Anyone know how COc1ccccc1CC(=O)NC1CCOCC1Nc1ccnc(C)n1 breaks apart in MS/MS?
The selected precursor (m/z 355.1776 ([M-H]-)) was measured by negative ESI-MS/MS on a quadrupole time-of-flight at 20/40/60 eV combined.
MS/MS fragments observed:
peakList <- data.frame(mz = c(106.043, 107.062, 108.056, 121.064, 134.072, 207.125, 233.104, 355.178),
  relInt = c(0.31, 0.04, 0.05, 0.02, 0.09, 1.00, 0.38, 0.54))
Collision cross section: 186.8
